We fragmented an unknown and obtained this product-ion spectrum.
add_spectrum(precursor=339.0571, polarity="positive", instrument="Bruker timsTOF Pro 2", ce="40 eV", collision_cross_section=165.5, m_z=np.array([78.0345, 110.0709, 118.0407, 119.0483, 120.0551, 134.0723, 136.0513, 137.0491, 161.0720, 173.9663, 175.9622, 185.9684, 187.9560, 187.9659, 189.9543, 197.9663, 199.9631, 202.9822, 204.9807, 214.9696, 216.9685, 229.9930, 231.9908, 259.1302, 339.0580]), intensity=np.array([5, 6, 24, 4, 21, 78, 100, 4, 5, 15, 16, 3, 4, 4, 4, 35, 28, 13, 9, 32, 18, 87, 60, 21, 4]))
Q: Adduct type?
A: [M+H]+
Q: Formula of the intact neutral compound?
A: C12H15BrN6O
Q: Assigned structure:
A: COC1CC(c2nc(C)n[nH]2)N(c2ncncc2Br)C1
